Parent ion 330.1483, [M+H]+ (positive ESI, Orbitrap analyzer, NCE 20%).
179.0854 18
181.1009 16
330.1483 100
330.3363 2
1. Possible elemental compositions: C12H17F2N7O2 (-0.5 ppm), C14H20F5NO2 (-1.2 ppm), C22H19NO2 (-1.7 ppm), C9H24ClN7O2S (+2.9 ppm); 23 CHNOPSFCl formulas within 5 ppm
2. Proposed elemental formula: C22H19NO2
3. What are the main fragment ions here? 181.1009 C14H13+; 179.0854 C14H11+
4. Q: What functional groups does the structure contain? amide, methoxy, benzene ring
5. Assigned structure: COc1ccc(NC(=O)C2(C)c3ccccc3-c3ccccc32)cc1
